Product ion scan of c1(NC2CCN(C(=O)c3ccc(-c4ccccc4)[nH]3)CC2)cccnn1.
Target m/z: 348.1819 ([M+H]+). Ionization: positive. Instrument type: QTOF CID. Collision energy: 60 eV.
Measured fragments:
mz_values <- c(84.082, 96.056, 115.055, 134.073, 142.066, 162.104, 170.061)
intensity_values <- c(8, 18, 100, 5, 8, 2, 36)
annotation <- c("C5H10N+", "C4H6N3+", NA, "C7H8N3+", "C10H8N+", "C9H12N3+", "C11H8NO+")
CCS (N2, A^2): 186.3
